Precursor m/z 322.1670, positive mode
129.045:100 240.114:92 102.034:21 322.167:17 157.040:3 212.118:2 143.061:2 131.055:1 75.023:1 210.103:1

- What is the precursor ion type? [M+H]+
- Formulas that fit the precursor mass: C18H19N5O (+2.4 ppm), C12H21F2N5O3 (-4.7 ppm), C15H29ClNO2P (-8.5 ppm); 26 CHNOPSFCl formulas within 10 ppm
- Best-fit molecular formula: C18H19N5O
- Formula, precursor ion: C18H20N5O+
- Top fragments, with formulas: 240.114 C14H14N3O+; 129.045 C8H5N2+; 102.034 C7H4N+
- Which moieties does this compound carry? amide, benzene ring, pyrrolidine, pyrazole
- Deduced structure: Cc1cnn(CC2CCCN2C(=O)c2cnc3ccccc3n2)c1
- Instrument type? Bruker timsTOF Pro 2
- Collision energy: stepped 20/40/60 eV
- CCS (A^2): 179.7
